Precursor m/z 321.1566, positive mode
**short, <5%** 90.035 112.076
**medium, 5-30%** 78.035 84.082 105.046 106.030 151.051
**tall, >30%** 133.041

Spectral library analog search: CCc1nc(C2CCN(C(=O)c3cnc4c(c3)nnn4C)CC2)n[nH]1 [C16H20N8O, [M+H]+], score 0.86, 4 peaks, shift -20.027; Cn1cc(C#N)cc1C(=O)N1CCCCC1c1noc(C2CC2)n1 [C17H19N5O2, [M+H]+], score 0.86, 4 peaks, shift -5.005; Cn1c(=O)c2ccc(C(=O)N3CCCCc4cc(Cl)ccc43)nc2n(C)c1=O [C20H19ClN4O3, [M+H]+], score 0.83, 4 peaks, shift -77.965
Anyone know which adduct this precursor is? [M+H]+
If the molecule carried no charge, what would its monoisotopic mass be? 320.1485
Determine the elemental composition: C15H20N4O4
What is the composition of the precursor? C15H21N4O4+
Functional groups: ester; amide; methoxy; urea; pyridine; piperidine
Inferred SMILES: O(C)C(=O)Cc1cccc(NC(=O)N2CCCC(C(N)=O)C2)n1
MS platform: Bruker timsTOF Pro 2
Collision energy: 60 eV
CCS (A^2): 174.6
